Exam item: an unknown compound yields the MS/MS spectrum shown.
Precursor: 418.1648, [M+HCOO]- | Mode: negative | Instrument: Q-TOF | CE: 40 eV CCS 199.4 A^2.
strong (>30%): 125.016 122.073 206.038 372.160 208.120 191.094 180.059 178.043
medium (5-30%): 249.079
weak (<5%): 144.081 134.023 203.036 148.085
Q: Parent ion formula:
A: C20H25ClN5O3-
Q: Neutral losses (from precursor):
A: CH2O2 (formic acid from the adduct) to 372.160
Q: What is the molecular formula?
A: C19H24ClN5O
Q: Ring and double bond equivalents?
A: 10
Q: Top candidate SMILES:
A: C1CCCn2c1nnc2C(C)NC(=O)NC1CCCc2ccc(Cl)cc21
